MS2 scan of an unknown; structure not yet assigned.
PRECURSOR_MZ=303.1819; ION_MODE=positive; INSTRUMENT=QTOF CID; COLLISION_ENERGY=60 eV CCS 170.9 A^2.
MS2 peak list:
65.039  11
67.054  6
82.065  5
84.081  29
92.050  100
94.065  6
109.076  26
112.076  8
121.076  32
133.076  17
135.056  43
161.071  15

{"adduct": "[M+H]+", "neutral_mass": "302.1743", "precursor_ion": "C16H23N4O2+", "fragments": "161.071 C9H9N2O+; 135.056 C7H7N2O+; 133.076 C8H9N2+; 121.076 C7H9N2+; 109.076 C6H9N2+; 92.050 C6H6N+; 84.081 C5H10N+; 65.039 C5H5+", "diagnostic_ions": "84.081 = tetrahydropyridinium (piperidine type)", "formula": "C16H22N4O2", "rdbe": "8", "groups": "amide, urea, pyridine, piperidine", "smiles": "Cc1ccc(NC(=O)C2CCCN(C(=O)NC3CC3)C2)nc1"}
